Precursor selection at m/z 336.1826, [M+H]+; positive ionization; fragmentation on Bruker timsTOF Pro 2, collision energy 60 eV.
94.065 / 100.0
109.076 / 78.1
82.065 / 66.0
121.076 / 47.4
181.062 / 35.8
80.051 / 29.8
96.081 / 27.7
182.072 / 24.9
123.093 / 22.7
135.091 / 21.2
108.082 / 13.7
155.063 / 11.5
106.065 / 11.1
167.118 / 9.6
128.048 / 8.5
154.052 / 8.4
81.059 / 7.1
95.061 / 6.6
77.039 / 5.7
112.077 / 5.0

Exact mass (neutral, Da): 335.1746
Empirical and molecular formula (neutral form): C19H21N5O
Precursor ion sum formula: C19H22N5O+
Which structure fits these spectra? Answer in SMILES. COCCn1nc(C)c(CNc2cc(C#N)nc3ccccc23)c1C
